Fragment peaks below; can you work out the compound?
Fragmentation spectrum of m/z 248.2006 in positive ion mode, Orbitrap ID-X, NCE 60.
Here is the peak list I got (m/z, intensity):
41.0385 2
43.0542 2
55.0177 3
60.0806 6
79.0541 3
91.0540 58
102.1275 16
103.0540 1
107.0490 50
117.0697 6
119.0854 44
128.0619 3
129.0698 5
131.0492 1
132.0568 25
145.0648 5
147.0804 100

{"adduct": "[M+H]+", "formula": "C16H25NO", "smiles": "CCCN(CCC)C1CCc2cccc(O)c2C1", "name": "8-OH-Dpat"}
